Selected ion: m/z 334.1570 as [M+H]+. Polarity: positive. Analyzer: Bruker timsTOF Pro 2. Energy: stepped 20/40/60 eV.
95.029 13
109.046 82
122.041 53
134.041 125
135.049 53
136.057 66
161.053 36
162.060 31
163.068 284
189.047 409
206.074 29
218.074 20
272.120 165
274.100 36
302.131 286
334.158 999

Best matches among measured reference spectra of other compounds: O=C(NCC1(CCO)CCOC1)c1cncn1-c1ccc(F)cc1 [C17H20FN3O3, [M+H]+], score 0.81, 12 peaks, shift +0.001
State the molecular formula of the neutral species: C17H20FN3O3
Give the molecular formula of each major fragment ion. 302.131 C16H17FN3O2+; 272.120 C15H15FN3O+; 189.047 C10H6FN2O+; 163.068 C9H8FN2+; 109.046 C7H6F+
Which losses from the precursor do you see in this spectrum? CH4O (methanol) to 302.131
What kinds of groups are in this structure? amide, methoxy, benzene ring, imidazole, aryl fluoride
Inferred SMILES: COC1(CNC(=O)c2cncn2-c2ccc(F)cc2)CCOCC1
Compound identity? 1-(4-fluorophenyl)-N-[(4-methoxyoxan-4-yl)methyl]-1H-imidazole-5-carboxamide
